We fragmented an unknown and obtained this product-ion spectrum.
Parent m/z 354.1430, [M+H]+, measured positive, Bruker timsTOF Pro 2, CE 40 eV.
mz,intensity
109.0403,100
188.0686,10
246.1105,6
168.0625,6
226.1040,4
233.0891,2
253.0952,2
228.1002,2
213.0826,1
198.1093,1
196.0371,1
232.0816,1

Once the [M+H]+ adduct is accounted for, M = 354.1430 - 1.0073 = 353.1357 Da.
Elemental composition C17H18F3N3O2 (+1.7 ppm, RDBE 9), picked from 70 formulas within 10 ppm.
Diagnostic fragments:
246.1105 C12H15F3NO+, loss of C5H4N2O
226.1040 C12H14F2NO+, loss of C5H5FN2O
188.0686 C9H9F3N+, loss of C8H10N2O2
Possible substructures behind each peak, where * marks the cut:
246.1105 *N1CC(c2cccc(C(F)(F)F)c2)OCC1C
Verdict: FC(F)(F)c1cccc(C2CN(C(=O)c3cn[nH]c3C)C(C)CO2)c1 (formula C17H18F3N3O2).
Remember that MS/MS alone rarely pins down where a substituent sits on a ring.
